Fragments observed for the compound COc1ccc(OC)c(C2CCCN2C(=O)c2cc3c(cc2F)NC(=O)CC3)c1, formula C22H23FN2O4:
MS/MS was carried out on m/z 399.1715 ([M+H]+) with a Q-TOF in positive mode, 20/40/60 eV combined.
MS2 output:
136.0565 / 5 (C8H7FN+), 150.0363 / 3 (C8H5FNO+), 164.0515 / 6 (C9H7FNO+), 191.1076 / 8, 192.0470 / 100 (C10H7FNO2+), 261.1044 / 7 (C14H14FN2O2+), 399.1726 / 14 (C22H24FN2O4+)
CCS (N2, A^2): 185.6
